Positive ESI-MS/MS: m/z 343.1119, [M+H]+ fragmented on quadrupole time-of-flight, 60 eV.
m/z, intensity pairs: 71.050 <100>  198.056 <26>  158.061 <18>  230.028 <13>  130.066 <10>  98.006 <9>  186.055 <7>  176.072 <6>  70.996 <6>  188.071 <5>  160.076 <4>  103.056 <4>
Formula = C18H18N2O3S
Smiles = COc1ccc2c(OCc3csc(C4CCCO4)n3)ccnc2c1
